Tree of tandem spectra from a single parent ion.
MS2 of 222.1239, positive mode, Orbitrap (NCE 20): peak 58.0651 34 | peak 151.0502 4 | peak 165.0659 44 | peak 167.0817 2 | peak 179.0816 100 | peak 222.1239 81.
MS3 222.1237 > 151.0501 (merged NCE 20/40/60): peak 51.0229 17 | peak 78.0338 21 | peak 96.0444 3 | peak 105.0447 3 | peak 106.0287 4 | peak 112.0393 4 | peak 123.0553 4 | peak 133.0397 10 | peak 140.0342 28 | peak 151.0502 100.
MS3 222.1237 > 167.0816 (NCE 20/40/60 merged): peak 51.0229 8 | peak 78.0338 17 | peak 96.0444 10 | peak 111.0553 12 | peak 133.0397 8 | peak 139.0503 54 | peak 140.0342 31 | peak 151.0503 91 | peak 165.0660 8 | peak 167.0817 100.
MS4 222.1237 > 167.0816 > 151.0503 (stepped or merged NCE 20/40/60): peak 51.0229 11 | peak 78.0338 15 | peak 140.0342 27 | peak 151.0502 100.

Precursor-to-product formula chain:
C11H16N3O2+ -(C4H9N)-> C7H7N2O2+
C11H16N3O2+ -(C3H5N)-> C8H11N2O2+ -(CH4)-> C7H7N2O2+
- Which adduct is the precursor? [M+H]+
- Identify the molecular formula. C11H15N3O2
- Proposed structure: O=C(O)c1ccc(N2CCCNCC2)nc1
